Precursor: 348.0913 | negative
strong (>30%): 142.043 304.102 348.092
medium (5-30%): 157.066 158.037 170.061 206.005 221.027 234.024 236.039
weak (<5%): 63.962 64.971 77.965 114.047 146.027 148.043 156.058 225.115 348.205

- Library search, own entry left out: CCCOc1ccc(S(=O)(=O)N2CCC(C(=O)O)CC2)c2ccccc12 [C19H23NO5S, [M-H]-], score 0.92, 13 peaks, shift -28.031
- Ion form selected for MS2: [M-H]-
- Which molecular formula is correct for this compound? C17H19NO5S
- Major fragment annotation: 304.102 C16H18NO3S-; 236.039 C11H10NO3S-; 234.024 C11H8NO3S-; 221.027 C11H9O3S-; 157.066 C11H9O-; 142.043 C10H6O-; 77.965 NO2S-; 64.971 HO2S-
- Identify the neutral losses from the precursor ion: CO2 (carbon dioxide) to 304.102
- Proposed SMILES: COc1ccc(S(=O)(=O)N2CCC(C(=O)O)CC2)c2ccccc12
- Instrument: Bruker timsTOF Pro 2
- CE: stepped 20/40/60 eV
- Collision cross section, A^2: 183.7
